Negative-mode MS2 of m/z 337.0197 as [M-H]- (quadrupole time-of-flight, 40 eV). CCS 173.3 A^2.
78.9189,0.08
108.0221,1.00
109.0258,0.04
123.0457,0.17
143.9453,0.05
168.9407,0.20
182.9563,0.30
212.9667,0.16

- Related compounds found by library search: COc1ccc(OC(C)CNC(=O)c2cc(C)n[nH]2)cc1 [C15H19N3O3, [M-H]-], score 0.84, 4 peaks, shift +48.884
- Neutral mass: 338.0266
- Assigned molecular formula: C14H15BrN2O3
- Assign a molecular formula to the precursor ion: C14H14BrN2O3-
- Annotation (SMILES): COc1ccccc1OCCNC(=O)c1cc(Br)c[nH]1
- Name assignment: 4-bromo-N-[2-(2-methoxyphenoxy)ethyl]-1H-pyrrole-2-carboxamide
